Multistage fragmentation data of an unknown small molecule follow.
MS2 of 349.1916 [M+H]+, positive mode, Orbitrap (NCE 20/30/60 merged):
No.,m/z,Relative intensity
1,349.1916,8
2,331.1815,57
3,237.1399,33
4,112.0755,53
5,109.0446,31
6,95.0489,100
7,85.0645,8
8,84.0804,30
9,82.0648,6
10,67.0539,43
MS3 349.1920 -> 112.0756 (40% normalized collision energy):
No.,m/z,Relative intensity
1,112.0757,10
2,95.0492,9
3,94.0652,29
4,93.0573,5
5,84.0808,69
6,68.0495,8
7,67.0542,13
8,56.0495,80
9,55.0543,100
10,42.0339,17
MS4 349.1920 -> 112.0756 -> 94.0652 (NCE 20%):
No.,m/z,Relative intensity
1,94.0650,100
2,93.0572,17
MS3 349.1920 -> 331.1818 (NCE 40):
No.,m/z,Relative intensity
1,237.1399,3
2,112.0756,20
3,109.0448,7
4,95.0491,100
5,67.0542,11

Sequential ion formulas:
C19H26FN2O3+ -(C13H16FNO2)-> C6H10NO+ -(H2O)-> C6H8N+
C19H26FN2O3+ -(H2O)-> C19H24FN2O2+
formula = C19H25FN2O3
smiles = O=C(NCc1ccc(F)cc1)C1CCN(C(=O)C2(O)CCCC2)CC1
